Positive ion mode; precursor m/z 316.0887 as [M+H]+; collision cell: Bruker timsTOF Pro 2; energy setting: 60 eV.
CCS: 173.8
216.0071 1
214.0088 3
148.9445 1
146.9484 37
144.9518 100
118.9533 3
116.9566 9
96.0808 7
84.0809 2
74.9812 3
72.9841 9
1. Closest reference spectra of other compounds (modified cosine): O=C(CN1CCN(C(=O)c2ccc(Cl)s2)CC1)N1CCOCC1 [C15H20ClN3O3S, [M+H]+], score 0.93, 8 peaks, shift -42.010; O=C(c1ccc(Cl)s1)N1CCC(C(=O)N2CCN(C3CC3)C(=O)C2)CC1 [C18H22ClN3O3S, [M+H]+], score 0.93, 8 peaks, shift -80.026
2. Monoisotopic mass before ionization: 315.0808
3. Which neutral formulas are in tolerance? C13H18ClN3O2S (+1.9 ppm), C11H11F6N3O (+2.5 ppm), C14H13N5O2S (+7.7 ppm), C10H13F4N3O4 (-8.9 ppm); 58 CHNOPSFCl formulas within 10 ppm
4. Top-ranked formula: C13H18ClN3O2S
5. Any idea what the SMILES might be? CNC(=O)CN1CCC(NC(=O)c2ccc(Cl)s2)CC1
6. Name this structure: 5-chloro-N-{1-[(methylcarbamoyl)methyl]piperidin-4-yl}thiophene-2-carboxamide
